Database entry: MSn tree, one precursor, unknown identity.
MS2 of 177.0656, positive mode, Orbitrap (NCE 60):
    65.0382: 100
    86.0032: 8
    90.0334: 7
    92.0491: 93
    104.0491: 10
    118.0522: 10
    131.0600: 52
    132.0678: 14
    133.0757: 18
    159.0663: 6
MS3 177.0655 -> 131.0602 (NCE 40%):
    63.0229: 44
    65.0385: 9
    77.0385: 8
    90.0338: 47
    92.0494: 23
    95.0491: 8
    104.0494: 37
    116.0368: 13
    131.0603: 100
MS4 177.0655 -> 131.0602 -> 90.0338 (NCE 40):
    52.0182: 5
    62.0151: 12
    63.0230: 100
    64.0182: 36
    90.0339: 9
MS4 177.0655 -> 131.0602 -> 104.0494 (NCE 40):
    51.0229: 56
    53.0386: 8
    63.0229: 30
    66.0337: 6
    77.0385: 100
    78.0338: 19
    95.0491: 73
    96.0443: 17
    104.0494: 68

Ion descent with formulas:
C9H9N2O2+ -(CH2O2)-> C8H7N2+ -(C2H3N)-> C6H4N+
C9H9N2O2+ -(CH2O2)-> C8H7N2+ -(CHN)-> C7H6N+
Which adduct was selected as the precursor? [M+H]+
Formula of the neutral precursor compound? C9H8N2O2
Best-matching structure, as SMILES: C(=O)(O)c1ccc2c(c1)ncn2C
